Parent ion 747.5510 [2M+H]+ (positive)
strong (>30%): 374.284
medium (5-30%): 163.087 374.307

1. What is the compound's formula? C22H35N3O2
2. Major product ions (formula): 163.087 C9H11N2O+
3. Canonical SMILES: C(=O)(NCc1ccc(CN2CCCCC2C)cc1)NC1CC(C)OC(C)C1
4. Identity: 3-(2,6-dimethyloxan-4-yl)-1-({4-[(2-methylpiperidin-1-yl)methyl]phenyl}methyl)urea
5. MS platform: Bruker timsTOF Pro 2
6. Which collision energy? stepped 20/40 eV
7. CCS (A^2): 276.7
